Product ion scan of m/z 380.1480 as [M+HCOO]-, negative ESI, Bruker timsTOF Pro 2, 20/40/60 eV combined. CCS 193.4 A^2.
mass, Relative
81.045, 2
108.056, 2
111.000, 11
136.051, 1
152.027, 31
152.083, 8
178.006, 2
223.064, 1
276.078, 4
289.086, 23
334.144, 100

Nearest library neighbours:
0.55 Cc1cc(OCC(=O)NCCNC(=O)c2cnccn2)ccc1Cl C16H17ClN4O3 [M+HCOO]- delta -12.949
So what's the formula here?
C16H22ClN5O
Can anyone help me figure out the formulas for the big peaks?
334.144 C16H21ClN5O-, 289.086 C14H14ClN4O-, 152.083 C7H10N3O-, 152.027 C8H7ClN-, 111.000 C6H4Cl-
Which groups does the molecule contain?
tertiary amine; urea; benzene ring; pyrazole; aryl chloride
Proposed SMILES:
CN(C)CC(NC(=O)NCc1ccnn1C)c1ccc(Cl)cc1
